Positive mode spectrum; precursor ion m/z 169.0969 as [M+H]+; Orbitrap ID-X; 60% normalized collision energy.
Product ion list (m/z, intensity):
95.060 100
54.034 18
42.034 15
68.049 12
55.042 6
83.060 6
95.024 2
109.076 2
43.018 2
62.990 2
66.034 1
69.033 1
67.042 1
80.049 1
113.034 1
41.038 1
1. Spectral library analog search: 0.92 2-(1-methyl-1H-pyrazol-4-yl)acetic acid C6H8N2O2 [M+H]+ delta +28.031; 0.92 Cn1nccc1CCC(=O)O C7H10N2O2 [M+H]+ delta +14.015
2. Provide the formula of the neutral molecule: C8H12N2O2
3. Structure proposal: CC(Cc1cnn(C)c1)C(=O)O
